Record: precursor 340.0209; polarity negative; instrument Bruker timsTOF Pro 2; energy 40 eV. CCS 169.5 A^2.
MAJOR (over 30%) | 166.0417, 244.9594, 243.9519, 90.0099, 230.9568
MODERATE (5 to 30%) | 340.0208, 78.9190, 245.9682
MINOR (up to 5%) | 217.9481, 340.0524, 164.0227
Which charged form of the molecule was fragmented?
[M-H]-
Q: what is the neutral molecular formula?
C15H12BrN5
Give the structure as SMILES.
Cn1nccc1CNc1c(C#N)cnc2c(Br)cccc12
